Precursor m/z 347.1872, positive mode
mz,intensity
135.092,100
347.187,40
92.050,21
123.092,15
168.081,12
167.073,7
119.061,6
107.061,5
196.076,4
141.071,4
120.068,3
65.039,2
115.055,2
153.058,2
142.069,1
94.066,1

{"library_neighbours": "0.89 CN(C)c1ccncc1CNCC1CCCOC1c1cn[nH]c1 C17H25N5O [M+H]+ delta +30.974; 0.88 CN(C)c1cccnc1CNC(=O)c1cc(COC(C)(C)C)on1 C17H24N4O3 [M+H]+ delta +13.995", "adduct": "[M+H]+", "candidate_formulas": "C21H22N4O (+1.6 ppm), C13H26N6O3S (+3.5 ppm), C14H19FN10 (+6.1 ppm), C14H27N4O4P (+8.5 ppm); 45 CHNOPSFCl formulas within 10 ppm", "formula": "C21H22N4O", "smiles": "Cc1ccc(-c2cncc(C(=O)NCc3ncccc3N(C)C)c2)cc1", "instrument": "Bruker timsTOF Pro 2", "collision_energy": "20/40/60 eV combined", "ccs": "196.0"}
